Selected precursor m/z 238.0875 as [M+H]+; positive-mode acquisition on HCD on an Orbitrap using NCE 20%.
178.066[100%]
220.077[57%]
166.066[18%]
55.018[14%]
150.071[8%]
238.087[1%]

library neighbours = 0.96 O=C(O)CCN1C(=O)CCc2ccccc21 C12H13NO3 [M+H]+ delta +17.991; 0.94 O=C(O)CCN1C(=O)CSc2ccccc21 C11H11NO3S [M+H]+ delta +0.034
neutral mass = 237.0801
candidate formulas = C12H12FNO3 (+0.4 ppm), C9H17Cl2N3 (+1.1 ppm), C8H11N7S (+2.4 ppm), C7H13ClFN5O (+4.0 ppm), C6H13FN5O2P (+4.8 ppm); 7 CHNOPSFCl formulas within 5 ppm
formula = C12H12FNO3
rdbe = 7
smiles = O=C(O)CCN1C(=O)CCc2cc(F)ccc21
